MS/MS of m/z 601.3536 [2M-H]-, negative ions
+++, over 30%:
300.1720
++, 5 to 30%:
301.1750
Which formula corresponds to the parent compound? C17H23N3O2. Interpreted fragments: 300.1720 C17H22N3O2-. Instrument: Bruker timsTOF Pro 2. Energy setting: 20/40/60 eV combined.
